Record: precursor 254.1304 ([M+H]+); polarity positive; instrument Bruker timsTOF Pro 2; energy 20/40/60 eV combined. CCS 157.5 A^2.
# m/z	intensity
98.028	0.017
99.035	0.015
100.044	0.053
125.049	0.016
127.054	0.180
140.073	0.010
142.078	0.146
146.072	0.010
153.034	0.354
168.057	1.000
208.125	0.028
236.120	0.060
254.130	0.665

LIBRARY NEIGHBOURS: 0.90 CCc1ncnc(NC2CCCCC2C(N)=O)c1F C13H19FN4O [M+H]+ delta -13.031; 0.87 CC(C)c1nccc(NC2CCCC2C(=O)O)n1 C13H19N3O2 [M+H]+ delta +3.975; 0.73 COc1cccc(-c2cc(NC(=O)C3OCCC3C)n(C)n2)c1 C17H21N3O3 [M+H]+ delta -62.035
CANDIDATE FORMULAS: C13H20NO2P (-0.2 ppm), C12H16FN3O2 (+1.9 ppm), C9H17F2N3O3 (-2.7 ppm), C15H15N3O (+6.4 ppm); 10 CHNOPSFCl formulas within 10 ppm
FORMULA: C12H16FN3O2
FRAGMENTS: 236.120 C12H15FN3O+, 168.057 C7H7FN3O+, 142.078 C6H9FN3+
SMILES: n1cnc(NC2CCCC2C(=O)O)c(F)c1CC
